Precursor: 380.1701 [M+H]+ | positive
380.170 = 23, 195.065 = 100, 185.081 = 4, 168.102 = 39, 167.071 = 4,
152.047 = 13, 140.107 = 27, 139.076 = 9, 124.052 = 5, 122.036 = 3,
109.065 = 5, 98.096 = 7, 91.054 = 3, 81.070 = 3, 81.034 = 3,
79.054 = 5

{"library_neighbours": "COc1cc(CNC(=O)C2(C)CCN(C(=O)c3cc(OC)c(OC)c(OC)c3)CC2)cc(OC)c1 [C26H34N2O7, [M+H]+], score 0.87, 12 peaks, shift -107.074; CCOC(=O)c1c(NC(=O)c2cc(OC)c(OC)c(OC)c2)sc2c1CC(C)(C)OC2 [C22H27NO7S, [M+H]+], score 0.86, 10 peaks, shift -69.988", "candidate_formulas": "C15H29F4NOS2 (+0.4 ppm), C19H25NO7 (-0.7 ppm), C16H25F3N3O2P (-2.2 ppm), C11H28F2N5O3PS (+2.6 ppm), C11H23FN9O3P (-4.6 ppm); 37 CHNOPSFCl formulas within 5 ppm", "formula": "C19H25NO7", "groups": "carboxylic acid, ester, methoxy, tertiary amine, benzene ring, piperidine, pyrrolidine", "smiles": "COc1cc(C(=O)OC2(C(=O)O)CC3CCC(C2)N3C)cc(OC)c1OC", "instrument": "Orbitrap ID-X", "collision_energy": "NCE 20/30/60 merged"}
